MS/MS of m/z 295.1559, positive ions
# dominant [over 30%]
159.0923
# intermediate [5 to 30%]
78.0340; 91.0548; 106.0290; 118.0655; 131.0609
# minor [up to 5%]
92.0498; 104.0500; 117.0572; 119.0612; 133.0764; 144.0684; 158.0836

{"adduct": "[M+H]+", "neutral_mass": "294.1481", "candidate_formulas": "C17H18N4O (+1.9 ppm), C9H22N6O3S (+4.1 ppm), C16H23ClN2O (-4.3 ppm), C13H24ClFN2O2 (-8.2 ppm); 22 CHNOPSFCl formulas within 10 ppm", "formula": "C17H18N4O", "smiles": "c1ncccc1C(=O)N(C)Cc1nc2ccccc2n1CC", "instrument": "Bruker timsTOF Pro 2", "collision_energy": "40 eV", "ccs": "171.2"}
